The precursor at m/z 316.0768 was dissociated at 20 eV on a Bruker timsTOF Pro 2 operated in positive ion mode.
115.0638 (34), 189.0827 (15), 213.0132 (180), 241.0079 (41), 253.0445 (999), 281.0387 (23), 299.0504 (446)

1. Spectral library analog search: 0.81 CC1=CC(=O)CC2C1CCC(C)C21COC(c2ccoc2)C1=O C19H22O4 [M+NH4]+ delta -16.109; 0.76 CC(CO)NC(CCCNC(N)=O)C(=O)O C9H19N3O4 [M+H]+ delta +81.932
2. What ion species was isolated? [M+NH4]+
3. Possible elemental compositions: C12H11FN2O4S (+2.1 ppm), C7H6F4N6O3 (-2.6 ppm), C10H13F3N2OS2 (+2.8 ppm), C14H9F3O4 (-7.8 ppm); 65 CHNOPSFCl formulas within 10 ppm
4. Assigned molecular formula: C12H11FN2O4S
5. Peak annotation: 299.0504 C12H12FN2O4S+, 253.0445 C11H10FN2O2S+, 213.0132 C8H6FN2O2S+
6. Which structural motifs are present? carboxylic acid; nitrile; sulfonamide; benzene ring; aryl fluoride
7. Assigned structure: C=CCN(CC(=O)O)S(=O)(=O)c1cccc(F)c1C#N
